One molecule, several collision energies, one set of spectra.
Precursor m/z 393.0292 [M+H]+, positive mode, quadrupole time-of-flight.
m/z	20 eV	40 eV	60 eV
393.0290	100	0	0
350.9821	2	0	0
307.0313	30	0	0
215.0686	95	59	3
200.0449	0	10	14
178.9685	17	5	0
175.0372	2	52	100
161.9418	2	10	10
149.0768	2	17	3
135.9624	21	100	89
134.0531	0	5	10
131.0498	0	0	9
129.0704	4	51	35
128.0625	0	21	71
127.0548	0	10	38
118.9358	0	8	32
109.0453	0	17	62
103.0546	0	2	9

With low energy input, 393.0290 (C15H13ClF3N2O3S+) is the prominent product ion; with high energy input, 175.0372 (C8H6F3O+) is.
fragments	215.0686 C11H10F3O+; 175.0372 C8H6F3O+; 135.9624 C3H3ClNOS+; 129.0704 C10H9+; 128.0625 C10H8+; 127.0548 C10H7+; 118.9358 C3ClOS+
formula	C15H12ClF3N2O3S
smiles	c1(O)nsc(C(=O)NC2CC(c3cccc(OC(F)(F)F)c3)C2)c1Cl
